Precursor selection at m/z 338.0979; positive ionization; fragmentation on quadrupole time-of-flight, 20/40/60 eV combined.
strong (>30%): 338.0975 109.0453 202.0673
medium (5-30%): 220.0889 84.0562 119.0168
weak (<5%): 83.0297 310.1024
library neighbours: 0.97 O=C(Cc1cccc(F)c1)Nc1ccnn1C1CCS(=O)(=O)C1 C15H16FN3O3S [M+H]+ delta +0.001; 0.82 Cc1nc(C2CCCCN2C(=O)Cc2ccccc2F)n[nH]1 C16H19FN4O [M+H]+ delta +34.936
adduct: [M+H]+
formula: C15H16FN3O3S
precursor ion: C15H17FN3O3S+
diagnostic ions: 109.0453 = fluorobenzyl
groups: amide; sulfone; benzene ring; pyrazole; aryl fluoride
name: N-[1-(1,1-dioxo-1lambda6-thiolan-3-yl)-1H-pyrazol-5-yl]-2-(2-fluorophenyl)acetamide
smiles: O=C(Cc1ccccc1F)Nc1ccnn1C1CCS(=O)(=O)C1
